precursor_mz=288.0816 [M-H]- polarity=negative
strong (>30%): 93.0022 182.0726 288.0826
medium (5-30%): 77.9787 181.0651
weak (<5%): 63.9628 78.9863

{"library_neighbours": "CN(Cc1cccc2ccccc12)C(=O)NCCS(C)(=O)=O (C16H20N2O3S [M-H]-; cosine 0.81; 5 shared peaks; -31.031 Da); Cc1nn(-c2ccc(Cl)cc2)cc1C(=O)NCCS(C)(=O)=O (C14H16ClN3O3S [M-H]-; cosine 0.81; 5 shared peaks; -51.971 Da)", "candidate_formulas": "C12H9F2N7 (+0.4 ppm), C14H15N3O2S (+1.3 ppm), C8H17F2N3O4S (-6.6 ppm), C10H15N3O7 (-7.3 ppm), C8H15ClF3N5O (-9.8 ppm); 42 CHNOPSFCl formulas within 10 ppm", "formula": "C14H15N3O2S", "fragments": "182.0726 C11H8N3-; 93.0022 C2H5O2S-; 77.9787 CH2O2S-", "smiles": "c1ccc2c(NCCS(C)(=O)=O)c(C#N)cnc2c1C", "name": "4-[(2-methanesulfonylethyl)amino]-8-methylquinoline-3-carbonitrile", "instrument": "Bruker timsTOF Pro 2", "collision_energy": "stepped 20/40/60 eV", "ccs": "164.6"}
